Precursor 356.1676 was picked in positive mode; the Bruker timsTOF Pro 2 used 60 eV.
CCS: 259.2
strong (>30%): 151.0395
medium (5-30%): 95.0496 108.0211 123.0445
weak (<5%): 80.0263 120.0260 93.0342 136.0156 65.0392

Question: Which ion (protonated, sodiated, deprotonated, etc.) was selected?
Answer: [M+H]+
Question: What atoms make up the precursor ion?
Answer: C18H24F2NO4+
Question: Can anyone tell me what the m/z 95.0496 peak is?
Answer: C6H7O+
Question: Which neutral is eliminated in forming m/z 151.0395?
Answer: C10H17F2NO
Question: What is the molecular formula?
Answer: C18H23F2NO4
Question: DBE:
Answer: 7
Question: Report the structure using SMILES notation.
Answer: COc1ccc(C(=O)N2CCOCC(F)(F)C2)c(OC2CCCC2)c1
